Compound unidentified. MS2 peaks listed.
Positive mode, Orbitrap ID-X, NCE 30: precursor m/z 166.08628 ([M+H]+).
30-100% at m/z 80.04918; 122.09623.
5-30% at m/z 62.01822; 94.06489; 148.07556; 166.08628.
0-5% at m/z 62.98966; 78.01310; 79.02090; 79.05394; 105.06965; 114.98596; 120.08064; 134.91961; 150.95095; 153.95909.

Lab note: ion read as [M+H]+, so M = 166.08628 - 1.0073 = 165.0790 Da.
Restricting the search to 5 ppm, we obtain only C9H11NO2 (deviation +0.2 ppm, RDBE 5).
Reading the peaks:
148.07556 C9H10NO+, loss of water (H2O)
122.09623 C8H12N+, loss of carbon dioxide (CO2)
105.06965 C8H9+, loss of CH3NO2
94.06489 C6H8N+, loss of C3H4O2
80.04918 C5H6N+, loss of C4H6O2
Annotation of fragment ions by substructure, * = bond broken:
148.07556 *C(=O)c1cc2n(c1)CCCC2
122.09623 *c1cc2n(c1)CCCC2
Taken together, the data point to c1(C(=O)O)cc2n(c1)CCCC2 (C9H11NO2).
Similar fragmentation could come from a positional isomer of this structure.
